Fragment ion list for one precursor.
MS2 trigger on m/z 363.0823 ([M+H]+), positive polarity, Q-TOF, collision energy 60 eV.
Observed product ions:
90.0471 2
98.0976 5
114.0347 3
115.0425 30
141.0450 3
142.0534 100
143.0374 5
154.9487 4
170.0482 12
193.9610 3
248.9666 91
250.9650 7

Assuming [M+H]+, subtracting the adduct gives 363.0823 - 1.0073 = 362.0750 Da for the neutral.
Elemental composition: C16H19BrN4O, +2.2 ppm, RDBE 9.
Consistent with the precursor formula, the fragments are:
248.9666 C10H6BrN2O+, loss of C6H14N2
170.0482 C10H6N2O+, loss of C6H14BrN2
154.9487 C6H4Br+, loss of C10H16N4O
142.0534 C9H6N2+, loss of C7H14BrN2O
98.0976 C6H12N+, loss of C10H8BrN3O
Fragment-to-structure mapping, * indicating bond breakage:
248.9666 *C(=O)c1ccn(-c2cccc(Br)c2)n1
170.0482 *C(=O)c1ccn(-c2cccc(*)c2)n1
154.9487 *c1cccc(Br)c1
142.0534 *c1cccc(-n2ccc(*)n2)c1
With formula C16H19BrN4O, the structure that explains the spectrum is CC1CC(N)CCN1C(=O)c1ccn(-c2cccc(Br)c2)n1.
